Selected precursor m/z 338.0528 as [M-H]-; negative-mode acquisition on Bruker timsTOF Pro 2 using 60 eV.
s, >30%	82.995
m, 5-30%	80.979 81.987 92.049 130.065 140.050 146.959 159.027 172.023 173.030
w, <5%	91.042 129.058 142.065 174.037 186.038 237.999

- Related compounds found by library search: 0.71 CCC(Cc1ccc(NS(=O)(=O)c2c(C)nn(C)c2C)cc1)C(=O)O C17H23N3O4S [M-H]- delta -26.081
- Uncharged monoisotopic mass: 339.0599
- Candidate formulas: C15H17NO4S2 (+0.5 ppm), C18H14ClN3S (+1.1 ppm), C16H13N5S2 (-3.4 ppm); 93 CHNOPSFCl formulas within 10 ppm
- Formula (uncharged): C15H17NO4S2
- In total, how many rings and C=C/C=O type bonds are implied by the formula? 8
- Annotation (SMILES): CCCCN(c1ccccc1C(=O)O)S(=O)(=O)c1ccsc1
